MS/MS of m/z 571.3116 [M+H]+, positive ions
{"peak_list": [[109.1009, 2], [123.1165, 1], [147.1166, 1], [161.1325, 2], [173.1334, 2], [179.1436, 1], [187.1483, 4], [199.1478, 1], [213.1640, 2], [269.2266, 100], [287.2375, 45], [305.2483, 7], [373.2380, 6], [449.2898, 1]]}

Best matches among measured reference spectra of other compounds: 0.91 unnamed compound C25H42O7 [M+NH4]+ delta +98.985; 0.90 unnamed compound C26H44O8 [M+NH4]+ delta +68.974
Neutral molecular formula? C29H46O11
What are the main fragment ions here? 373.2380 C23H33O4+; 305.2483 C20H33O2+; 287.2375 C20H31O+; 269.2266 C20H29+; 187.1483 C14H19+
So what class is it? Terpene glycosides
Enter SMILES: C1CC2(C)C(CCC(C)=CCOC(=O)CC(=O)O)C(=C)C(OC3OC(CO)C(O)C(O)C3O)CC2C(C)(C)C1O
Instrument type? Orbitrap ID-X
CE: NCE 20
